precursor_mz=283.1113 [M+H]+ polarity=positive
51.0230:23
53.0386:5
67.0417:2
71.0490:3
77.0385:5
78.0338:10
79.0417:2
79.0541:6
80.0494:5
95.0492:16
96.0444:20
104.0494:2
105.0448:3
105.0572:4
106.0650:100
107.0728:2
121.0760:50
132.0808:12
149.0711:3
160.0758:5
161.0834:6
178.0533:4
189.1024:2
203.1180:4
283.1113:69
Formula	C13H18N2O3S
Rdbe	6
Smiles	CC(NC(=O)C1(S(C)(=O)=O)CCC1)c1cccnc1
Instrument	Orbitrap ID-X, MSn scans merged into one pseudo-MS2
Collision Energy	merged NCE 20/30/40/60
